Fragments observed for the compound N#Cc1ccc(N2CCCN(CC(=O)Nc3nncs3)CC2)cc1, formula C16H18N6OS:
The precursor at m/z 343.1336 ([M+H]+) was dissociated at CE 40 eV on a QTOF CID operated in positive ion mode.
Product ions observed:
70.0657 147
82.0654 209
84.0811 391
96.0811 105
129.0455 391
131.0609 201
145.0766 208
157.0763 197
159.0923 111
169.0757 238
171.0924 999
183.0922 364
185.1075 93
186.1031 199
199.1108 287
214.1344 948
